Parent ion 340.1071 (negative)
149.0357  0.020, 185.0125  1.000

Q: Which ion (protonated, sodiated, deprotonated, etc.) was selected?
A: [M-H]-
Q: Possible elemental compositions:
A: C14H20FN5S2 (-0.1 ppm), C15H20ClN3O4 (+0.4 ppm), C10H17F2N5O6 (-0.9 ppm), C13H22ClF2N3OS (+1.1 ppm), C9H20F4N3O4P (+4.8 ppm); 31 CHNOPSFCl formulas within 5 ppm
Q: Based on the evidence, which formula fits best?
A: C15H20ClN3O4
Q: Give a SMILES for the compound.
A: COC(=O)c1ncc(NC(=O)NCC2CCCC(C)O2)cc1Cl
Q: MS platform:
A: Orbitrap ID-X
Q: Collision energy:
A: NCE 30
